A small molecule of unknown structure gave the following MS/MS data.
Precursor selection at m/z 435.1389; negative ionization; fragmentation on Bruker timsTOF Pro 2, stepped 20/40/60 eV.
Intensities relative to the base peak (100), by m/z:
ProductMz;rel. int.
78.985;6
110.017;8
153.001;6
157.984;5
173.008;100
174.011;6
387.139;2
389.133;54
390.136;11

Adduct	[M+HCOO]-
Formula	C20H23FN2O3S
Groups	amide; tertiary amine; benzene ring; piperidine; aryl fluoride
Smiles	CS(=O)(=O)c1ccc(F)c(C(=O)NC2CCN(Cc3ccccc3)CC2)c1
